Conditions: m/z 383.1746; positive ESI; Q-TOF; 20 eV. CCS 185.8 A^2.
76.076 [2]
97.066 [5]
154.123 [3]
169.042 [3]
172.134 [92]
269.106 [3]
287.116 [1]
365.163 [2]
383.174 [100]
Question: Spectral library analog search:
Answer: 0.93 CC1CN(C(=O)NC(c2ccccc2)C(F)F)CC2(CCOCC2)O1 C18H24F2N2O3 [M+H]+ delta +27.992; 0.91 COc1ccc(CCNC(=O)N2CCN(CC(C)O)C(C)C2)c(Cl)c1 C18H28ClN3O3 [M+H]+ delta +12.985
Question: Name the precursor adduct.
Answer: [M+H]+
Question: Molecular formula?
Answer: C19H27ClN2O4
Question: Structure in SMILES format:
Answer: N1(C(=O)NCCc2ccc(OC)cc2Cl)CC(C)OC2(CCOCC2)C1
